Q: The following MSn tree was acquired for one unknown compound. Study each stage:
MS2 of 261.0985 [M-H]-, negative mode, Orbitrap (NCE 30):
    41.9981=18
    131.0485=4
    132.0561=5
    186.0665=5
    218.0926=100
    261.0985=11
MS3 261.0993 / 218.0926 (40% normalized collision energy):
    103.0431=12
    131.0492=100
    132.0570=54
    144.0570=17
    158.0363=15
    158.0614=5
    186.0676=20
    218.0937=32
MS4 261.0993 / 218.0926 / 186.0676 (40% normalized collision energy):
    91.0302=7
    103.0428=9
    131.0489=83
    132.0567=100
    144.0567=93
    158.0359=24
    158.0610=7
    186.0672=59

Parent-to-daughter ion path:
C12H13N4O3-, minus CHNO gives C11H12N3O2-, minus CH4O gives C10H8N3O-
formula: C12H14N4O3
smiles: COCCC(=O)Nc1ccc2[nH]nc(C(N)=O)c2c1
